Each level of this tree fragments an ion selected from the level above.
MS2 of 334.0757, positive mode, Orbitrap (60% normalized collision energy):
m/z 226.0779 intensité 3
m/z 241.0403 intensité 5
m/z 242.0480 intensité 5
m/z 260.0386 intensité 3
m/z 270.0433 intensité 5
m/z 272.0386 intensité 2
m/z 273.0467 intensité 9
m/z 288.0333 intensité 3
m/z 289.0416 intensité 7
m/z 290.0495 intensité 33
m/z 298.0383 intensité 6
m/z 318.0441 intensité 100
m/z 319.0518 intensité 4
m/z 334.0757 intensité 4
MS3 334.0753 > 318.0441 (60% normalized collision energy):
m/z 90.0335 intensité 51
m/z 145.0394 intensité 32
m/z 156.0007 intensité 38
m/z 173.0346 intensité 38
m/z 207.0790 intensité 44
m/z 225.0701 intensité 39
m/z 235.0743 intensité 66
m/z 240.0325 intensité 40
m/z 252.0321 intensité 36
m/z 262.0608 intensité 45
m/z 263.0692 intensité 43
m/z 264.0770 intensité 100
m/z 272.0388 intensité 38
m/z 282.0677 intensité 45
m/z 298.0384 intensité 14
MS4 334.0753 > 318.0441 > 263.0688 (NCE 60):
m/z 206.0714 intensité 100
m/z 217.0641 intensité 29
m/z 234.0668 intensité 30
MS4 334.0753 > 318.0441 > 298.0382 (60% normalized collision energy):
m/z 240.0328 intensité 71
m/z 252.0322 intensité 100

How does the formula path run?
C16H14ClFN3O2+ -(CH4)-> C15H10ClFN3O2+ -(ClFH)-> C15H9N3O2+
C16H14ClFN3O2+ -(CH4)-> C15H10ClFN3O2+ -(FH)-> C15H9ClN3O2+
{"adduct": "[M+H]+", "formula": "C16H13ClFN3O2", "smiles": "COc1cc2ncnc(Nc3ccc(Cl)cc3F)c2cc1OC"}
